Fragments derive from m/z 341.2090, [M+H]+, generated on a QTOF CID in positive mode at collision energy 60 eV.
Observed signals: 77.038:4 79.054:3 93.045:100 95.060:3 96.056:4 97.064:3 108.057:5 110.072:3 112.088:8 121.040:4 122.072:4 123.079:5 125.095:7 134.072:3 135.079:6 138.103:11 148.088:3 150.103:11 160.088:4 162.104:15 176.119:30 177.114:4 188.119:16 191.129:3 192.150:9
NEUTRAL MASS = 340.2012
PRECURSOR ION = C18H25N6O+
FRAGMENTS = 188.119 C11H14N3+, 176.119 C10H14N3+, 93.045 C5H5N2+
FORMULA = C18H24N6O
RDBE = 10
GROUPS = amide; pyrrolidine
SMILES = Cc1cnc(C(=O)N2CC(c3nc(C(C)C)n[nH]3)C(C3CC3)C2)cn1
